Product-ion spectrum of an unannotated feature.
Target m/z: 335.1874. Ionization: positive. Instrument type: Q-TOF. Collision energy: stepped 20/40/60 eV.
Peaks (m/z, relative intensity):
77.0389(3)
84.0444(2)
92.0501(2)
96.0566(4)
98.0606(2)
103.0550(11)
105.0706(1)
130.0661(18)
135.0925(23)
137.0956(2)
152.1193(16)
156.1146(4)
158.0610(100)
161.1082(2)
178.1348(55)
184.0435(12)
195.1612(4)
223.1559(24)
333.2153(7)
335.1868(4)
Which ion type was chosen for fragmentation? [M+H]+. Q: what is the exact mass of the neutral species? 334.1794. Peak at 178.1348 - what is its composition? C10H16N3+. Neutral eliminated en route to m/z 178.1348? C10H7NO. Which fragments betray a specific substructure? 130.0661 = indolylmethyl (quinolinium); 77.0389 = phenyl. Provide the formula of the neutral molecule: C20H22N4O. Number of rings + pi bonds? 12. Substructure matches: amide, benzene ring, pyridine, indole, piperazine. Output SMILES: Cc1ccnc(N2CCN(C(=O)c3c(C)[nH]c4ccccc34)CC2)c1.
